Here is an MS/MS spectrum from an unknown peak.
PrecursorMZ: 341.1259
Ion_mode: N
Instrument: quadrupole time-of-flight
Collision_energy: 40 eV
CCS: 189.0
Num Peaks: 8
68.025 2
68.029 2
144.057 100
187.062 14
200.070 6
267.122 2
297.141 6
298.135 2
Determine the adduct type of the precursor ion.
[M-H]-
Annotate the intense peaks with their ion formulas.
200.070 C12H10NO2-; 187.062 C9H7N4O-; 144.057 C8H6N3-
Suggest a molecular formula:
C17H18N4O4
Please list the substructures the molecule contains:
carboxylic acid; amide; benzene ring; pyrrolidine
Write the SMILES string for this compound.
c1cc(C(=O)N2CC3COCCC3(C(=O)O)C2)ccc1-n1cnnc1
